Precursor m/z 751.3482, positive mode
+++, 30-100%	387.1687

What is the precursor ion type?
[2M+Na]+
Identify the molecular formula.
C22H24N2O3
MS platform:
Bruker timsTOF Pro 2
CE:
stepped 20/40/60 eV
Collision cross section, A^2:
281.9
